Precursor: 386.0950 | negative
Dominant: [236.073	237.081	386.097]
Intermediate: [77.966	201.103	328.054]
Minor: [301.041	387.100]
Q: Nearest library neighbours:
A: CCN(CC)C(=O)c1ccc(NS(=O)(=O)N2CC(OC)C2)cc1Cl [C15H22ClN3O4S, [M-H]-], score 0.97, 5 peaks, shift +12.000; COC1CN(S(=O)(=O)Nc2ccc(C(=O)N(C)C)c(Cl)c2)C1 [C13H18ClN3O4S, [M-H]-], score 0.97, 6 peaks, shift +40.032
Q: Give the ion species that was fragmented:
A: [M-H]-
Q: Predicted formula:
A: C16H22ClN3O4S
Q: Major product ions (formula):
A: 328.054 C13H15ClN3O3S-; 237.081 C12H14ClN2O-; 201.103 C12H13N2O-
Q: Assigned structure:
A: COC1CN(S(=O)(=O)Nc2ccc(C(=O)N3CCCCC3)c(Cl)c2)C1
Q: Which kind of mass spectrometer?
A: Bruker timsTOF Pro 2
Q: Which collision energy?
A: 40 eV
Q: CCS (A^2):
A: 194.6
